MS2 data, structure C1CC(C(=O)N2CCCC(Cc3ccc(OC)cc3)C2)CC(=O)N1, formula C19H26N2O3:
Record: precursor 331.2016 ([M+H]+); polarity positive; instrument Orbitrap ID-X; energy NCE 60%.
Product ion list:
strong [over 30%]: 98.0597 [C5H8NO+] / 121.0646 [C8H9O+] | medium [5 to 30%]: 55.0176 [C3H3O+] / 55.0540 [C4H7+] / 70.0648 [C4H8N+] / 80.0492 [C5H6N+] / 91.0539 [C7H7+] / 126.0547 [C6H8NO2+] / 147.0803 [C10H11O+] / 206.1542 [C13H20NO+] | weak [up to 5%]: 44.0493 [C2H6N+] / 69.0332 [C4H5O+] / 81.0696 [C6H9+] / 96.0805 [C6H10N+] / 98.0961 [C6H12N+] / 135.0802 [C9H11O+] / 161.0960 [C11H13O+] / 189.1276 [C13H17O+]
